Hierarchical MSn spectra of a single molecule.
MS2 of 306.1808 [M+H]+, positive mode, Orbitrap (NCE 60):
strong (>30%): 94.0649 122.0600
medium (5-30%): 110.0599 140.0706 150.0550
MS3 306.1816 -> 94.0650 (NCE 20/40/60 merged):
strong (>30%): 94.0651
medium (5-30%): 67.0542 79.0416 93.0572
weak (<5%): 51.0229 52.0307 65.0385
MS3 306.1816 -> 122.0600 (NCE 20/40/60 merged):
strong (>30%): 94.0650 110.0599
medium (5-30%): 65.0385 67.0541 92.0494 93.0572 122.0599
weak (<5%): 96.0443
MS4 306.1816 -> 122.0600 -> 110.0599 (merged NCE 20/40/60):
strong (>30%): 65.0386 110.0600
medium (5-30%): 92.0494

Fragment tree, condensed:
C16H24N3O3+ -(C10H16N2O3)-> C6H8N+
C16H24N3O3+ -(C9H16N2O2)-> C7H8NO+ -(C)-> C6H8NO+
Question: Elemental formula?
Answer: C16H23N3O3
Question: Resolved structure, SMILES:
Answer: Cc1ccn(CC(=O)N2CCNC(=O)C2CC(C)C)c(=O)c1
